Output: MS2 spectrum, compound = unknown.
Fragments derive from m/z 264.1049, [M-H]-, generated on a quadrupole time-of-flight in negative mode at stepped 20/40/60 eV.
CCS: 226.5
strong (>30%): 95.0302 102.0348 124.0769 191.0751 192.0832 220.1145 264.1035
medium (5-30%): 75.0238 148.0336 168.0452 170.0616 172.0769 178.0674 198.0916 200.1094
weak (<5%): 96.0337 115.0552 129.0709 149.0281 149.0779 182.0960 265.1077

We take [M-H]-, so the intact neutral weighs 264.1049 + 1.0073 = 265.1122 Da.
Q: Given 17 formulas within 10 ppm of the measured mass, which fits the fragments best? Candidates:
C14H16FNO3 +2.8 ppm, 96%
C12H13F2N5 -6.5 ppm, 89%
C7H13F2N7O2 +8.7 ppm, 89%
For C14H16FNO3, m/z 220.1145 corresponds to C13H15FNO-; C12H13F2N5 offers no such fragment.
Taking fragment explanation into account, C14H16FNO3 ranks highest (+2.8 ppm; RDBE 7).
Top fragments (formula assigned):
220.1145 C13H15FNO-, loss of carbon dioxide (CO2)
192.0832 C11H11FNO-, loss of C3H4O2
191.0751 C11H10FNO-, loss of C3H5O2
124.0769 C7H10NO-, loss of C7H5FO2
95.0302 C6H4F-, loss of C8H11NO3
Which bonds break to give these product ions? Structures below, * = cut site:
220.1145 *CN(CC)C(=O)C1(c2ccccc2F)CC1
124.0769 *CN(CC)C(=O)C1(*)CC1
95.0302 *c1ccccc1F
We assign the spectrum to 2-{N-ethyl-1-[1-(2-fluorophenyl)cyclopropyl]formamido}acetic acid, formula C14H16FNO3, SMILES CCN(CC(=O)O)C(=O)C1(c2ccccc2F)CC1.
